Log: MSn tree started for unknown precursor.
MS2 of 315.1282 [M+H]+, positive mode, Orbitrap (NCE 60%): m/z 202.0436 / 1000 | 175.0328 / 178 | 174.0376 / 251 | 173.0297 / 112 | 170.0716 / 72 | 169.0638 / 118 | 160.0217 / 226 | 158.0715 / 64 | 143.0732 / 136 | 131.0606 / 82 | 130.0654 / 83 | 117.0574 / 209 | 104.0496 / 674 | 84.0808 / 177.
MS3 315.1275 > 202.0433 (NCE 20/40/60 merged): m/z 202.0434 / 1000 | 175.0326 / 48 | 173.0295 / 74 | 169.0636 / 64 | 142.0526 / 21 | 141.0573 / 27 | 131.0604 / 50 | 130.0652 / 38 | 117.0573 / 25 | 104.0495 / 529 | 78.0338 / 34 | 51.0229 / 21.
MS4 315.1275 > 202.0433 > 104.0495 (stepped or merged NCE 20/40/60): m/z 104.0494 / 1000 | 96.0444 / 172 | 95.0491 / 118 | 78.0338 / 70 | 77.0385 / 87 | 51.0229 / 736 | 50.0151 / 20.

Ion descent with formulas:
C16H19N4OS+ -(C6H11NO)-> C10H8N3S+
{"formula": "C16H18N4OS", "smiles": "O=C(CSc1ccc(-c2ccncc2)nn1)N1CCCCC1"}
